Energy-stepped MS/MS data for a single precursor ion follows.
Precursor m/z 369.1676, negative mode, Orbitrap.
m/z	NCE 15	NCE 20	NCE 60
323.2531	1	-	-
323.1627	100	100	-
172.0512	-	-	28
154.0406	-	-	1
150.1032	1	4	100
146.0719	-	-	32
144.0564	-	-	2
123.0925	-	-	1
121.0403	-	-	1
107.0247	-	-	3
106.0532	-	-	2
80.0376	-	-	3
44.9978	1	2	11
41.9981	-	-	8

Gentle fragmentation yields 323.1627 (C17H19N6O-) as the main ion, while stronger fragmentation makes 150.1032 (C8H12N3-) the main ion.
Adduct	[M+HCOO]-
Fragments	323.1627 C17H19N6O-; 172.0512 C9H6N3O-; 150.1032 C8H12N3-; 146.0719 C8H8N3-
Formula	C17H20N6O
Smiles	Cc1cc(NC(=O)N2CCCC(c3cn[nH]c3)C2)cn2ccnc12
